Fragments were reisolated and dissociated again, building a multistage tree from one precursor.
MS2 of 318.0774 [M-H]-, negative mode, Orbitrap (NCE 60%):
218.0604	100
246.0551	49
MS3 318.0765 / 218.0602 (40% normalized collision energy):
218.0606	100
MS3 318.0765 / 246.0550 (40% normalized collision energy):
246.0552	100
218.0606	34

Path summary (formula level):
C19H12NO4-, minus C4H4O3 gives C15H8NO-
C19H12NO4-, minus C3H4O2 gives C16H8NO2-
Neutral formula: C19H13NO4. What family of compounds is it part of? Benzenoids > Anthracenes. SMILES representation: CCOC(=O)c1c2c3c(cccc3[nH]c1=O)C(=O)c1ccccc1-2. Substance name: NQDI-1.
